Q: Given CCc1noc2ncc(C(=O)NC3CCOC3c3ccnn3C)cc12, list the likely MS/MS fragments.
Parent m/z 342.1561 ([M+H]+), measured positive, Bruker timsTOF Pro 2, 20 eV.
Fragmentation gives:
147.020	10	C7H3N2O2+
150.103	24	C8H12N3+
151.087	11	C8H11N2O+
168.114	7	C8H14N3O+
175.051	62	C9H7N2O2+
260.104	19	C13H14N3O3+
296.115	3	C15H14N5O2+
314.125	6	C15H16N5O3+
324.146	18	C17H18N5O2+
342.157	100	C17H20N5O3+
CCS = 189.6
